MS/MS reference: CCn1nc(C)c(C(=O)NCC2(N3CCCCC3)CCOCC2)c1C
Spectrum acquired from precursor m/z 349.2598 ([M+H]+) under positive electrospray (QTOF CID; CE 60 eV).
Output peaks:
86.097 6
123.056 100
151.088 59
Collision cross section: 187.3
